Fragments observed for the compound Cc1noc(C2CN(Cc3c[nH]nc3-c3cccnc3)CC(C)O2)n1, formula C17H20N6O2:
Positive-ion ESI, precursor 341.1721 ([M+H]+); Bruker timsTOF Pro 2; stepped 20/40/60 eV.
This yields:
77.0393	0.047
103.0551	0.077
104.0519	0.027
118.0534	0.141 C7H6N2+
128.0502	0.024
130.0658	0.255
131.0616	0.205 C8H7N2+
141.0456	0.045 C9H5N2+
157.0644	0.027
158.0722	1.000 C9H8N3+
184.1089	0.128 C8H14N3O2+
341.1729	0.337 C17H21N6O2+
